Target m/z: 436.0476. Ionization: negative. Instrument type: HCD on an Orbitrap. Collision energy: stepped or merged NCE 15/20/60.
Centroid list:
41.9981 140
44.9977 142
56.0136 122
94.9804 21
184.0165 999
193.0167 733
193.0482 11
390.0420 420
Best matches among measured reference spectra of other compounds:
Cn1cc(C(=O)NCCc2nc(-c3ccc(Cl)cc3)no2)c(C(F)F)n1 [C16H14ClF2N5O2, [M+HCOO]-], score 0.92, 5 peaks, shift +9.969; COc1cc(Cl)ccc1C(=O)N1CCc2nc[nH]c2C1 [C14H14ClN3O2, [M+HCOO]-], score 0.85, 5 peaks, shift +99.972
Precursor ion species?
[M+HCOO]-
Monoisotopic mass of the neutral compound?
391.0490
State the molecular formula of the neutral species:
C18H15Cl2N3O3
Calculated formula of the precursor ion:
C19H16Cl2N3O5-
Assign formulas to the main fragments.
390.0420 C18H14Cl2N3O3-, 193.0167 C9H6ClN2O-, 184.0165 C8H7ClNO2-
Marker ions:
41.9981 = cyanate
Which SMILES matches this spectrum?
COc1cc(C(=O)NCCc2nc(-c3cccc(Cl)c3)no2)ccc1Cl
